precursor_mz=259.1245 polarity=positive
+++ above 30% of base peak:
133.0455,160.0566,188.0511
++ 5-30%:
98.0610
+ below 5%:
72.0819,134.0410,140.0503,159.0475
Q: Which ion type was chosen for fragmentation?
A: [M+H]+
Q: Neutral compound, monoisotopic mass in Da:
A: 258.1168
Q: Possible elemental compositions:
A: C15H15FN2O (+1.5 ppm), C7H19FN4O3S (+4.0 ppm), C13H20FO2P (-4.9 ppm), C9H17F3N2O3 (-7.4 ppm); 15 CHNOPSFCl formulas within 10 ppm
Q: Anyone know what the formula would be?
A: C15H15FN2O
Q: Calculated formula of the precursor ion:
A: C15H16FN2O+
Q: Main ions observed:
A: 188.0511 C11H7FNO+; 160.0566 C10H7FN+; 98.0610 C5H8NO+
Q: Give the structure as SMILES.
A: O=C(c1c[nH]cc1-c1ccc(F)cc1)N1CCCC1
Q: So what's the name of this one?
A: 3-(4-fluorophenyl)-4-(pyrrolidine-1-carbonyl)-1H-pyrrole
Q: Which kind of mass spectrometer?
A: Bruker timsTOF Pro 2
Q: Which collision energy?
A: 40 eV
Q: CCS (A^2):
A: 156.7
